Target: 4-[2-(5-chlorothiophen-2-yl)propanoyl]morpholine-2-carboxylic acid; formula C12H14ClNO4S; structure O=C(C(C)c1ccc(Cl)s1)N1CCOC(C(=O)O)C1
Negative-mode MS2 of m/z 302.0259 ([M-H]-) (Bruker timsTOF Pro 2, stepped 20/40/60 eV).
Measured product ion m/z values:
Ion m/z	RA	assignment
130.0510	100	C5H8NO3-
134.0069	3	C7H4NS-
148.0222	5	C8H6NS-
178.0329	22	C9H8NOS-
266.0481	9	C12H12NO4S-
302.0249	17	C12H13ClNO4S-
